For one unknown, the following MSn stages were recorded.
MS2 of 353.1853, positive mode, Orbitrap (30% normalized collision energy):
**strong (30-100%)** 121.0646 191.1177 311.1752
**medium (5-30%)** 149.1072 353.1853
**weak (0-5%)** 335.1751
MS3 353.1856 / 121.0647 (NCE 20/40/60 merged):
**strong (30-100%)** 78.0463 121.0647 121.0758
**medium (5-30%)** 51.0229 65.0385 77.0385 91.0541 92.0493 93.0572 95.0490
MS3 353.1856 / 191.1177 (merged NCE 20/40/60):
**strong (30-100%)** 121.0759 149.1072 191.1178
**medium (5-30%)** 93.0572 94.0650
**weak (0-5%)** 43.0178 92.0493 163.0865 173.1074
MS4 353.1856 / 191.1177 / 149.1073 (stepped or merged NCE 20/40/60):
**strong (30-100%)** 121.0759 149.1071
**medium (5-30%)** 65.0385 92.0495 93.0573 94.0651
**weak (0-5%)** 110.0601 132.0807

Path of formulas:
C21H25N2O3+, minus C13H16N2O2 gives C8H9O+
C21H25N2O3+, minus C10H10O2 gives C11H15N2O+, minus C2H2O gives C9H13N2+
Q: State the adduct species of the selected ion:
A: [M+H]+
Q: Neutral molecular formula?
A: C21H24N2O3
Q: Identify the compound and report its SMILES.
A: COc1ccc(CCC(=O)Nc2ccc3c(c2)N(C(C)=O)CCC3)cc1
